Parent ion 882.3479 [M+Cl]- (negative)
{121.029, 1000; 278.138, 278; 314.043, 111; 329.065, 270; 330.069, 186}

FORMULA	C46H57NO14
PRECURSOR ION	C46H57ClNO14-
CLASS	Prenol lipids
NAME	Taxol C
SMILES	c1ccccc1C(=O)OC1C2C3(OC(C)=O)COC3CC(O)C2(C)C(=O)C(OC(C)=O)C2=C(C)C(OC(=O)C(O)C(NC(=O)CCCCC)c3ccccc3)CC1(O)C2(C)C
INSTRUMENT	Orbitrap ID-X
COLLISION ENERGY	30% (normalized)
